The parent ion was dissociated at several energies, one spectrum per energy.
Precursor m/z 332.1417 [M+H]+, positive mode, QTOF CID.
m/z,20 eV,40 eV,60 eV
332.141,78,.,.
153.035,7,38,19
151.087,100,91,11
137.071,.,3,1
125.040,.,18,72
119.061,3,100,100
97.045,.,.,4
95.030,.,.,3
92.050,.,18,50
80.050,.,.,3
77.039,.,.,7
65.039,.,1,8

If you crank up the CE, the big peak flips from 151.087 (C8H11N2O+) to 119.061 (C7H7N2+).
- Molecular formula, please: C17H18FN3O3
- What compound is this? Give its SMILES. COCc1ncc2c(n1)CCN(Cc1ccc(C(=O)O)cc1F)C2
